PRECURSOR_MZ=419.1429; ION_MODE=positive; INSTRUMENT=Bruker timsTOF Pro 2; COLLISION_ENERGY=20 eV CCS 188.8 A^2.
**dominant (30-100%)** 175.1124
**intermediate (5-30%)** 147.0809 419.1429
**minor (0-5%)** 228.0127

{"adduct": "[M+H]+", "formula": "C21H23FN2O4S", "fragments": "228.0127 C9H7FNO3S+, 147.0809 C10H11O+", "rdbe": "11", "smiles": "CCOc1ccc(C2CCCN2S(=O)(=O)c2cc3c(cc2F)NC(=O)CC3)cc1"}
